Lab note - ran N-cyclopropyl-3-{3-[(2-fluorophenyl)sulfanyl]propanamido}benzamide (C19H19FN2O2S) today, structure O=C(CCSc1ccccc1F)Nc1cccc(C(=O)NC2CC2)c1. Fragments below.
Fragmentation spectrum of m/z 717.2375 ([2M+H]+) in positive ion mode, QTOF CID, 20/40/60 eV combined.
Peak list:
strong (>30%): 302.065 [C16H13FNO2S+] 359.123 [C19H20FN2O2S+]
medium (5-30%): 120.045 [C7H6NO+] 177.102 [C10H13N2O+]
